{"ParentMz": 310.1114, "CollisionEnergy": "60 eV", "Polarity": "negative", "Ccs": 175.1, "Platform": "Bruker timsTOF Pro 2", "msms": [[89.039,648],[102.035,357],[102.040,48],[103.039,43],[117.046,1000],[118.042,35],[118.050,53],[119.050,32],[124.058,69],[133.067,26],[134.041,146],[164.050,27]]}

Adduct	[M-H]-
Neutral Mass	311.1182
Candidate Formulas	C16H14FN5O (+1.4 ppm), C13H15F2N5O2 (-2.3 ppm), C8H21N7O2S2 (-3.7 ppm), C12H20ClF2N3O2 (-8.1 ppm); 37 CHNOPSFCl formulas within 10 ppm
Formula	C16H14FN5O
Precursor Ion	C16H13FN5O-
Fragments	134.041 C8H5FN-, 124.058 C7H7FN-, 119.050 C8H7O-, 102.035 C7H4N-, 89.039 C7H5-
Smiles	Cc1ccc(F)cc1NC(=O)Cn1nnc(-c2ccccc2)n1
